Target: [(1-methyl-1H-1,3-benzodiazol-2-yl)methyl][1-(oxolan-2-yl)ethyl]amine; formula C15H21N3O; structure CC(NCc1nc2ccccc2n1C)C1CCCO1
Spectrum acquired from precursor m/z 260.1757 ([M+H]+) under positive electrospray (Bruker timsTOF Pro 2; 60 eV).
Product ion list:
77.0392,42|91.0547,13|92.0500,100|103.0421,36|117.0570,16|118.0531,19|118.0654,13|128.0497,21|129.0460,13|133.0764,78|145.0765,76
CCS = 158.5
